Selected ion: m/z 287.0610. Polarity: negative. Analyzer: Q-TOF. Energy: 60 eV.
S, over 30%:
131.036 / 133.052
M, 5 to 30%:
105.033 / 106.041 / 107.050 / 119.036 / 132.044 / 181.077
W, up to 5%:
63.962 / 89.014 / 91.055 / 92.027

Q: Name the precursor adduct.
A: [M-H]-
Q: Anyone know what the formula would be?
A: C13H12N4O2S
Q: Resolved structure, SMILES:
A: Cc1cccc(S(=O)(=O)Nc2ccc3nncn3c2)c1
